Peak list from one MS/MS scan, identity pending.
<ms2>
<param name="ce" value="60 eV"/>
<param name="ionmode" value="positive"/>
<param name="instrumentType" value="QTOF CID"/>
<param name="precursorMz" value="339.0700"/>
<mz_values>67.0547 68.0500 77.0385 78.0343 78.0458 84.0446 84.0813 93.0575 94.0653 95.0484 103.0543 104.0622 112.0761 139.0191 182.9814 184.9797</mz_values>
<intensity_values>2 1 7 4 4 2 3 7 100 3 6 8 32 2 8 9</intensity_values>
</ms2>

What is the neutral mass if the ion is [M+H]+? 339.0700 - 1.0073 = 338.0627 Da.
Elemental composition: C15H19BrN2O2, -0.8 ppm, RDBE 7.
Working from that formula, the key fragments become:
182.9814 C8H8Br+, loss of C7H12N2O2
112.0761 C6H10NO+, loss of C9H10BrNO
104.0622 C8H8+, loss of C7H12BrN2O2
94.0653 C6H8N+, loss of C9H12BrNO2
77.0385 C6H5+, loss of C9H15BrN2O2; phenyl
Compound: Cc1c(Br)cccc1CNC(=O)C1CC2OCCC2N1; Formula: C15H19BrN2O2
